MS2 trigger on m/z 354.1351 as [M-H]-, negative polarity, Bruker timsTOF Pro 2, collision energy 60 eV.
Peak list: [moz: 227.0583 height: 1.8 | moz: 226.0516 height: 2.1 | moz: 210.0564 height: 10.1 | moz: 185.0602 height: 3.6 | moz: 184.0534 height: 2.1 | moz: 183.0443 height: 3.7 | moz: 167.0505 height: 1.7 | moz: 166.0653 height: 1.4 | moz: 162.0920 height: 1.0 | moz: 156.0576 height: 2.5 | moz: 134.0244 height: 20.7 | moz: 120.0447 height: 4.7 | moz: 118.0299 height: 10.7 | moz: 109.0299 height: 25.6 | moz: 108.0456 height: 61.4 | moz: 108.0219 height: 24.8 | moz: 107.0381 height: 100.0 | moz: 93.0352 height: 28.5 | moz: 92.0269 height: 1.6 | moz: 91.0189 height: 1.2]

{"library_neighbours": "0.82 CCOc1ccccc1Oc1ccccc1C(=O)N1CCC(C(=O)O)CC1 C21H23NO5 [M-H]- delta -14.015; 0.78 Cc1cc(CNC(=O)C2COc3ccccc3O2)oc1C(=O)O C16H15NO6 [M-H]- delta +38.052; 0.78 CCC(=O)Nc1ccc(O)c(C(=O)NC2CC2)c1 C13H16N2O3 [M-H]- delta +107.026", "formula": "C20H21NO5", "precursor_ion": "C20H20NO5-", "fragments": "210.0564 C13H8NO2-; 134.0244 C7H4NO2-; 118.0299 C7H4NO-; 109.0299 C6H5O2-; 108.0456 C6H6NO-; 108.0219 C6H4O2-; 107.0381 C6H5NO-; 93.0352 C6H5O-", "groups": "carboxylic acid, amide, benzene ring, pyrrolidine", "smiles": "O(c1ccccc1OCC)c1ccccc1C(=O)N1CCC(C(=O)O)C1"}
